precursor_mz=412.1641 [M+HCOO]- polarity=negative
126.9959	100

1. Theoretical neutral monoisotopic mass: 367.1663
2. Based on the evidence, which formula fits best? C18H26ClN3O3
3. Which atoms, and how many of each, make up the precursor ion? C19H27ClN3O5-
4. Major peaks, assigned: 126.9959 C6H4ClO-
5. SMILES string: C(CN1CCC(NC(=O)C2CC(O)CN2)CC1)Oc1ccc(Cl)cc1
6. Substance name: N-{1-[2-(4-chlorophenoxy)ethyl]piperidin-4-yl}-4-hydroxypyrrolidine-2-carboxamide
7. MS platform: Bruker timsTOF Pro 2
8. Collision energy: 60 eV
9. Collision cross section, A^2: 200.8
